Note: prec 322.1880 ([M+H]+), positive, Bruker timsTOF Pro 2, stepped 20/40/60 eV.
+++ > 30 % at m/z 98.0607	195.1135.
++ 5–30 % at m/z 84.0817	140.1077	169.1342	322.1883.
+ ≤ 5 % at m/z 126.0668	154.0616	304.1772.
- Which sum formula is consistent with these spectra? C15H23N5O3
- Which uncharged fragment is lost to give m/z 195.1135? C5H9N3O
- What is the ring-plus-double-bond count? 7
- Structure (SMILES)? COc1nn(C)cc1NC(=O)N1CCC(C(=O)N2CCCC2)C1
